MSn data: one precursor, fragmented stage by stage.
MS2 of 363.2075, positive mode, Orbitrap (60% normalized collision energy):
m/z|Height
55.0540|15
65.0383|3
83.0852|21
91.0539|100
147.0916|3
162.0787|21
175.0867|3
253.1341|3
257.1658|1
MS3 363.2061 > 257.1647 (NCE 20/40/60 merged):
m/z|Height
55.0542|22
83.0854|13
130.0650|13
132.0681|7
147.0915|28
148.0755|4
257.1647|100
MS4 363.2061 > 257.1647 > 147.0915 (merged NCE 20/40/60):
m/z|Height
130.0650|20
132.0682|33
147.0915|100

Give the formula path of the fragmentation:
C23H27N2O2+ -(C7H6O)-> C16H21N2O+ -(C7H10O)-> C9H11N2+
1. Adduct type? [M+H]+
2. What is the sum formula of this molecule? C23H26N2O2
3. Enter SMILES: O=C(Nc1ccc2c(c1)CCC(=O)N2Cc1ccccc1)C1CCCCC1
